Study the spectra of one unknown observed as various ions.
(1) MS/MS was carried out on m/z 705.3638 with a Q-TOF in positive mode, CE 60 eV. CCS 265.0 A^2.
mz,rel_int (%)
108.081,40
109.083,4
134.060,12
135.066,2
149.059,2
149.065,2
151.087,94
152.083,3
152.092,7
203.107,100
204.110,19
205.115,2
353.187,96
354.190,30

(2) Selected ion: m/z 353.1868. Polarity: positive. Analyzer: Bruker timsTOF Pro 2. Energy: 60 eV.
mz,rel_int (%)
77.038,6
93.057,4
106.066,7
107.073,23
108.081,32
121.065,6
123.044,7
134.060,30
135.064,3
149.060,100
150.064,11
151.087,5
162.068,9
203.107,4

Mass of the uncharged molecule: 352.1783 from 705.3638 as [2M+H]+, 352.1795 from 353.1868 as [M+H]+.
Formula: C21H24N2O3
Fragments: from the [M+H]+ precursor, 162.068 C10H10O2+; 149.060 C9H9O2+; 134.060 C8H8NO+; 108.081 C7H10N+; 107.073 C7H9N+
Smiles: Cc1cnccc1CC(=O)NC1(c2ccc3c(c2)OCCO3)CCCC1
